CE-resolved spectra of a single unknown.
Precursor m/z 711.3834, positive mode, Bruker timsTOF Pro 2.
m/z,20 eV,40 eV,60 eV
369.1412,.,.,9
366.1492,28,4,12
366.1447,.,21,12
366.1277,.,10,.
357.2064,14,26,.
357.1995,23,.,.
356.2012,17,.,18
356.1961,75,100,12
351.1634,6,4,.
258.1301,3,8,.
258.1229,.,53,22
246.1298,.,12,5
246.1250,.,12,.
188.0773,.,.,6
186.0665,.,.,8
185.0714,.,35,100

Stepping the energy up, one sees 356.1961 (C20H26N3O3+) lose its lead to 185.0714 (C11H9N2O+).
adduct	[2M+H]+
formula	C20H25N3O3
smiles	Cc1cc(C(=O)N2CCOC3(CCOCC3)CC2)ccc1-n1cccn1
